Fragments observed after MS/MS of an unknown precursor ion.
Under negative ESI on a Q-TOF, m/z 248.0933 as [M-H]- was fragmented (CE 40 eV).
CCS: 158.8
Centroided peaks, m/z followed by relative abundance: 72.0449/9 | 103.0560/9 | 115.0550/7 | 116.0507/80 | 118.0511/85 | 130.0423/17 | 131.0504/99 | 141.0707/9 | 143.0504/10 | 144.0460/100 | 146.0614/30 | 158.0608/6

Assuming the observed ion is [M-H]-, M is 248.0933 + 1.0073 = 249.1006 Da.
10 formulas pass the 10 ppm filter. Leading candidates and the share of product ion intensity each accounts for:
C13H15NO4 +1.9 ppm, 100%
C8H16ClN5O2 +5.3 ppm, 57%
C7H16N5O3P +6.0 ppm, 100%
C11H12FN5O -8.1 ppm, 82%
Coverage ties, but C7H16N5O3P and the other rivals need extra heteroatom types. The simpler C13H15NO4 is right (+1.9 ppm; RDBE 7).
Formulas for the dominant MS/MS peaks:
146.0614 C9H8NO-, loss of C4H6O3
144.0460 C9H6NO-, loss of C4H8O3
143.0504 C10H7O-, loss of C3H7NO3
131.0504 C9H7O-, loss of C4H7NO3
130.0423 C9H6O-, loss of C4H8NO3
118.0511 C4H8NO3-, loss of C9H6O
116.0507 C8H6N-, loss of C5H8O4
103.0560 C8H7-, loss of C5H7NO4
72.0449 C3H6NO-, loss of C10H8O3
Suggested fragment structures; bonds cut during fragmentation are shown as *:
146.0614 *NC(=O)C1Cc2ccccc21
144.0460 *NC(=O)C1Cc2ccccc21
131.0504 *C(=O)C1Cc2ccccc21
130.0423 *C(=O)C1Cc2ccccc21
The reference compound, CC(O)(CNC(=O)C1Cc2ccccc21)C(=O)O, has the formula C13H15NO4.
